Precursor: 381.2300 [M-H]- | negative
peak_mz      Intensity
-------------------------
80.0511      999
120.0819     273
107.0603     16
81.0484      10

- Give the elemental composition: C22H30N4O2
- Precursor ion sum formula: C22H29N4O2-
- Exercise: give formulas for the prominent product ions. 120.0819 C8H10N-, 80.0511 C5H6N-
- SMILES: Cc1ccc(NC(=O)C2(CNC(=O)C3(C#N)CCCNC3)CCCC2)cc1C
- Which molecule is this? 3-cyano-N-({1-[(3,4-dimethylphenyl)carbamoyl]cyclopentyl}methyl)piperidine-3-carboxamide
- Which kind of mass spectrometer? Bruker timsTOF Pro 2
- Collision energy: 60 eV
- Collision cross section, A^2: 200.4
